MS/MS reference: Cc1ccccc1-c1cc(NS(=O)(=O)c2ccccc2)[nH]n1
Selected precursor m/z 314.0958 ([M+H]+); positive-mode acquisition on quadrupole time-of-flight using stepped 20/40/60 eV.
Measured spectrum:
mz:77.039 ab:5
mz:91.055 ab:5
mz:103.055 ab:6
mz:104.052 ab:3
mz:115.055 ab:14
mz:117.067 ab:15
mz:128.053 ab:4
mz:130.066 ab:73
mz:144.081 ab:5
mz:145.078 ab:4
mz:155.061 ab:6
mz:156.066 ab:3
mz:157.076 ab:4
mz:172.088 ab:10
mz:173.095 ab:32
mz:206.085 ab:3
mz:221.108 ab:3
mz:248.119 ab:15
mz:296.086 ab:3
mz:314.097 ab:100
Collision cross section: 176.5
